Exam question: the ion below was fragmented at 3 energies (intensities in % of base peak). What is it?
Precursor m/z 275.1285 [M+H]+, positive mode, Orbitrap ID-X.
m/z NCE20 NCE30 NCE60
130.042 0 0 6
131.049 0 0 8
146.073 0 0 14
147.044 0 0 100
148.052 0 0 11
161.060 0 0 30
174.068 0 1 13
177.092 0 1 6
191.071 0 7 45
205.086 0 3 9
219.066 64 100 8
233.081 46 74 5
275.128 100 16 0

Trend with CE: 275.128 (C16H19O4+) dominant early, 147.044 (C9H7O2+) dominant late.
- Propose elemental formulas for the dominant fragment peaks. 233.081 C13H13O4+; 161.060 C10H9O2+; 148.052 C9H8O2+; 147.044 C9H7O2+
- Assigned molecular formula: C16H18O4
- NP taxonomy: Shikimates and Phenylpropanoids / Coumarins
- What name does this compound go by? Rutacultin
- Predicted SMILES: C=CC(C)(C)c1cc2cc(OC)c(OC)cc2oc1=O
